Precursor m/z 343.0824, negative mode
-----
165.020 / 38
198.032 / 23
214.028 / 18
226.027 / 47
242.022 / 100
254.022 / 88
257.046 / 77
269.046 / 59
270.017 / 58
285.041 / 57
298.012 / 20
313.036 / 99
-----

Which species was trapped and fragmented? [M-H]-
Give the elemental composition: C18H16O7
What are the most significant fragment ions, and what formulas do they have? 313.036 C16H9O7-, 285.041 C15H9O6-, 269.046 C15H9O5-
Which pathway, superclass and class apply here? Shikimates and Phenylpropanoids > Flavonoids > Flavonols
Which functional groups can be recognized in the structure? phenol, methoxy, benzene ring
Please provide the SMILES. c1(=O)c(OC)c(-c2ccc(OC)c(O)c2)oc2cc(OC)cc(O)c12
Compound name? Ayanin
Organisms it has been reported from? Melicope semecarpifolia, Kaempferia parviflora and 5 more
Instrument: Orbitrap ID-X
Collision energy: NCE 60
